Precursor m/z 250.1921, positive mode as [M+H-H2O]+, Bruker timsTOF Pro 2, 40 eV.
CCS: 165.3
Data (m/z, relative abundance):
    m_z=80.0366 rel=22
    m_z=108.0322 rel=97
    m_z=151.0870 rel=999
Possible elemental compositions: C7H25N9S (+0.1 ppm), C11H26FN3O3 (-1.6 ppm), C14H25N3O2 (+2.7 ppm), C7H22FN9O (+8.4 ppm); 5 CHNOPSFCl formulas within 10 ppm. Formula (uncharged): C14H25N3O2. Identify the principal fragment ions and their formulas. 151.0870 C8H11N2O+, 108.0322 C5H4N2O+. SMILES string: CCCC(C)(O)CNC(=O)c1cc(CC(C)C)n[nH]1. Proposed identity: N-(2-hydroxy-2-methylpentyl)-3-(2-methylpropyl)-1H-pyrazole-5-carboxamide.
